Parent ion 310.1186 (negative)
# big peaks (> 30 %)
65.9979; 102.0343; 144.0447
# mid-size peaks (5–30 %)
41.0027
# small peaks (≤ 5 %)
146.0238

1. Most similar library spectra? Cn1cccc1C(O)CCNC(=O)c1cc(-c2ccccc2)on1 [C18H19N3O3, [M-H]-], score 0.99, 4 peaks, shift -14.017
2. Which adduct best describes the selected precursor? [M-H]-
3. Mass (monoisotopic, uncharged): 311.1270
4. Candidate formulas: C11H18N7O2P (-0.3 ppm), C14H21ClF3NO (-1.6 ppm), C9H18F5N3O3 (-3.1 ppm), C17H17N3O3 (-3.6 ppm); 19 CHNOPSFCl formulas within 5 ppm
5. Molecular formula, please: C17H17N3O3
6. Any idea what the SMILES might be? Cc1noc(C)c1CC(=O)NCc1cc(-c2ccccc2)on1
7. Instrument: Orbitrap ID-X
8. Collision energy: NCE 60%
